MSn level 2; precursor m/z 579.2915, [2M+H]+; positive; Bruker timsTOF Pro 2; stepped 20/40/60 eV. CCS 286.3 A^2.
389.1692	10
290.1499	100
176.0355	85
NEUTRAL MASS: 289.1426
FORMULA: C15H19N3O3
SMILES: CC1CN(C(=O)c2cccc3c2OCC(=O)N3)CCC1N
NAME: 8-(4-amino-3-methylpiperidine-1-carbonyl)-3,4-dihydro-2H-1,4-benzoxazin-3-one
